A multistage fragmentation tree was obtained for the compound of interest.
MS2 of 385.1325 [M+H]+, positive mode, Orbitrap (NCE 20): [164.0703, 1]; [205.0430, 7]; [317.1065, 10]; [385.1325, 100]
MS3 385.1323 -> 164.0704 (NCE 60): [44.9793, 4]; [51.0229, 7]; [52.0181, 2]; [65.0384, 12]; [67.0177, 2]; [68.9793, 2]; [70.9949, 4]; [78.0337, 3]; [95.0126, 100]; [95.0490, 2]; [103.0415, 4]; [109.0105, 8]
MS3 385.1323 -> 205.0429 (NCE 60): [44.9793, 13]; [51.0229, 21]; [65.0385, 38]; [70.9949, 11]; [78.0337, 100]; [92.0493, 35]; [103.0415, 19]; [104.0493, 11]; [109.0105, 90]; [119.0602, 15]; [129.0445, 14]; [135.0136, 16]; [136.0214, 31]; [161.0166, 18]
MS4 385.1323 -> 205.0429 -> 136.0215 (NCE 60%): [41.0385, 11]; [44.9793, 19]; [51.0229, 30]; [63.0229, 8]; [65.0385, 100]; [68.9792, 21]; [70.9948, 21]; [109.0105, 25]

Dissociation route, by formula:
C19H21N4O3S+ -(C10H11N3OS)-> C9H10NO2+
C19H21N4O3S+ -(C9H12N2O2)-> C10H9N2OS+
1. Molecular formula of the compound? C19H20N4O3S
2. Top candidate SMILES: Cn1c(N2CCN(C(=O)c3ccco3)CC2)nc2sc3c(c2c1=O)CCC3
